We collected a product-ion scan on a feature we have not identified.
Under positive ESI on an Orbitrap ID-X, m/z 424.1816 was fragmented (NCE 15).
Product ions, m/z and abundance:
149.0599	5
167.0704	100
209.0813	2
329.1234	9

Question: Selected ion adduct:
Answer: [M+NH4]+
Question: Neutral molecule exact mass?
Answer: 406.1475
Question: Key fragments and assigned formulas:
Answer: 329.1234 C15H21O8+, 167.0704 C9H11O3+, 149.0599 C9H9O2+
Question: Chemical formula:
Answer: C17H26O11
Question: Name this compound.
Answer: 8-O-Acetylharpagide
Question: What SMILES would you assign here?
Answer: OC1CC(C)(OC(C)=O)C2C(OC3OC(CO)C(O)C(O)C3O)OC=CC12O
Question: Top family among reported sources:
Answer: Lamiaceae
